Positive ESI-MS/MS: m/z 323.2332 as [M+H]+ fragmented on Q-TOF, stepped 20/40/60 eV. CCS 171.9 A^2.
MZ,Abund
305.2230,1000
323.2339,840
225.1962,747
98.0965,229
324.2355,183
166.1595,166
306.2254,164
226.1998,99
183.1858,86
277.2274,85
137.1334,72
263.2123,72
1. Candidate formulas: C18H30N2O3 (+0.9 ppm), C16H32F2N2S (+1.5 ppm), C13H31ClN6O (+3.5 ppm), C16H29F3N2O (+8.5 ppm), C14H26N8O (+9.2 ppm); 15 CHNOPSFCl formulas within 10 ppm
2. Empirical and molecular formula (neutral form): C18H30N2O3
3. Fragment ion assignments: 305.2230 C18H29N2O2+, 225.1962 C13H25N2O+, 98.0965 C6H12N+
4. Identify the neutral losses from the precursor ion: H2O (water) to 305.2230
5. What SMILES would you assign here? CC(=O)N1CCCCCC1C1CCN(C(=O)C2(O)CCC2)CC1
